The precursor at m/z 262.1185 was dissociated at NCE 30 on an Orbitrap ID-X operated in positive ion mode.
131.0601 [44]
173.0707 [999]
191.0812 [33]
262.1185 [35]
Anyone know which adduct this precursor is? [M+H]+. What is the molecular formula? C13H15N3O3. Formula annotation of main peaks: 173.0707 C10H9N2O+; 131.0601 C8H7N2+. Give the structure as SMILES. CC(NC(=O)CCc1nc2ccccc2[nH]1)C(=O)O.
